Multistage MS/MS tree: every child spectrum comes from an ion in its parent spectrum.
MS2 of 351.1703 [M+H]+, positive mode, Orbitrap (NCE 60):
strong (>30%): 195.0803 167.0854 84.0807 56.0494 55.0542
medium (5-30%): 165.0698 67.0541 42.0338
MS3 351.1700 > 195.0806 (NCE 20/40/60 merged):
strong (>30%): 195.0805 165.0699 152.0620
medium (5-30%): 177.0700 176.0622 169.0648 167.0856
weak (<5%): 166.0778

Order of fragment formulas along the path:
C21H23N2O3+ -(C7H12N2O2)-> C14H11O+
Predicted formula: C21H22N2O3
Propose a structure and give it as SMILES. C1(NC(=O)c2cc3cccc(-c4ccccc4OC)c3o2)CCNCC1
